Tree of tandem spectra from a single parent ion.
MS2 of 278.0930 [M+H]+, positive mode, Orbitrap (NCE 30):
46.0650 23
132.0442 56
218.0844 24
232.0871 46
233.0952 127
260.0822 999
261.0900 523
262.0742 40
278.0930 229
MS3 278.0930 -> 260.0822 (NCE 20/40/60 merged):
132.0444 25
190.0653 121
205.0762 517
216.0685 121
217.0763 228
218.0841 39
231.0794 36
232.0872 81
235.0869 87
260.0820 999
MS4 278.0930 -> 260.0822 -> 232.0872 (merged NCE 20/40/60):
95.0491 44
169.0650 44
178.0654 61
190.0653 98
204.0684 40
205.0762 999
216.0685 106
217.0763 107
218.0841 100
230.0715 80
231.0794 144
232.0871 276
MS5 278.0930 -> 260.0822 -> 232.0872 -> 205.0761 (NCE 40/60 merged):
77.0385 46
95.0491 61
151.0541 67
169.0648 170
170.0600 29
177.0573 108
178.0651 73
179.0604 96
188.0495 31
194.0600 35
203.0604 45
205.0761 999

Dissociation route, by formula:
C16H12N3O2+ -(H2O)-> C16H10N3O+ -(CO)-> C15H10N3+ -(CHN)-> C14H9N2+
Which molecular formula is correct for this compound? C16H11N3O2. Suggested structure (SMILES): O=Nc1c(-c2c(O)[nH]c3ccccc23)[nH]c2ccccc12. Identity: INDIRUBIN-3'-MONOXIME.
